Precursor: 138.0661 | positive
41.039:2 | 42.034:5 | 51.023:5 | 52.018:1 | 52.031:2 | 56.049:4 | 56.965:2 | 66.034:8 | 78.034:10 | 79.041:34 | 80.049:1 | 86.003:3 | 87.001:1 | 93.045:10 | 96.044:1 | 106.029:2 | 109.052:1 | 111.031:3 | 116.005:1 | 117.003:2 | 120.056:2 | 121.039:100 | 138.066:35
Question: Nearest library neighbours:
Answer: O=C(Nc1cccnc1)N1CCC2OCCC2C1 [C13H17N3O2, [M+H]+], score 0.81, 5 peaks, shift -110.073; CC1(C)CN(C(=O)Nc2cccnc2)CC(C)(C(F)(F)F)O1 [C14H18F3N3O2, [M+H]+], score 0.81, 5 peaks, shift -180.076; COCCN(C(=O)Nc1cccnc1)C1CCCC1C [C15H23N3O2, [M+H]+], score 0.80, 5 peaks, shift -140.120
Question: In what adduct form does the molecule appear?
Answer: [M+H]+
Question: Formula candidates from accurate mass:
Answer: C6H7N3O (-0.6 ppm)
Question: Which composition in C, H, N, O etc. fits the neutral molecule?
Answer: C6H7N3O
Question: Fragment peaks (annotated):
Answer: 121.039 C6H5N2O+, 93.045 C5H5N2+, 79.041 C5H5N+
Question: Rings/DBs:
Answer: 5
Question: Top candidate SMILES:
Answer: NNC(=O)c1ccncc1
Question: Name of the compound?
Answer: isoniazid
Question: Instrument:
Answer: Orbitrap ID-X
Question: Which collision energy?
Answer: stepped or merged NCE 20/30/60
